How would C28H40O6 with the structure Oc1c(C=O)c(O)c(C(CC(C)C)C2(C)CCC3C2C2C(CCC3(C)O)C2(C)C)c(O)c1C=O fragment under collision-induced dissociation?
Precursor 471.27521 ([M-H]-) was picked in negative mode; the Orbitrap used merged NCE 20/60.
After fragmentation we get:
high [30-100%]: 207.02937
mid [5-30%]: 471.27377 205.01373
low [0-5%]: 193.01370 165.01908
